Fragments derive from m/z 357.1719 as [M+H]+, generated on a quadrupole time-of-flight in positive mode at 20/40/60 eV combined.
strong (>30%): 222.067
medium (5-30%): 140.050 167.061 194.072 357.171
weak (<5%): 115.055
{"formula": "C22H20N4O", "smiles": "c1cccc(-c2ccnc3c(C(=O)N(C)CCc4ccccc4)cnn23)c1"}
